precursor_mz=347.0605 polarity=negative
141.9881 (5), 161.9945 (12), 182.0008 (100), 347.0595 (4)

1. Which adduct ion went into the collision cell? [M-H]-
2. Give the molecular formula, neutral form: C13H12F4N4OS
3. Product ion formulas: 182.0008 C4H3F3N3S-, 161.9945 C4H2F2N3S-, 141.9881 C4HFN3S-
4. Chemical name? N-(3-fluorophenyl)-3-{[4-(2,2,2-trifluoroethyl)-4H-1,2,4-triazol-3-yl]sulfanyl}propanamide
5. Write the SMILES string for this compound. c1c(F)cccc1NC(=O)CCSc1nncn1CC(F)(F)F
6. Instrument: Bruker timsTOF Pro 2
7. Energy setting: 20 eV
8. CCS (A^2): 176.6
